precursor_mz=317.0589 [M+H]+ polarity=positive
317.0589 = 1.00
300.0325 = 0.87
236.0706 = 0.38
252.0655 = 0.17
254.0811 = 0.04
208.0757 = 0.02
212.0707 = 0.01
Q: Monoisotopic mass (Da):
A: 316.0518
Q: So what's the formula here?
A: C15H12N2O4S
Q: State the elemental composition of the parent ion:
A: C15H13N2O4S+
Q: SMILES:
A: NS(=O)(=O)c1ccc(Nc2cc(=O)oc3ccccc23)cc1
Q: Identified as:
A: 4-[(2-oxochromen-4-yl)amino]benzenesulfonamide
Q: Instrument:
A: Orbitrap ID-X
Q: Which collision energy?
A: NCE 20
